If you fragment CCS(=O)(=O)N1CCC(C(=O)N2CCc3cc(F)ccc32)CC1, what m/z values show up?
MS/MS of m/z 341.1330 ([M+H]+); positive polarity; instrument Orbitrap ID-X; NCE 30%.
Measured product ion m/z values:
BEGIN PEAKS
82.0648;2
84.0804;16
112.0754;2
122.0267;23
138.0710;15
176.0737;100
204.0688;9
END PEAKS
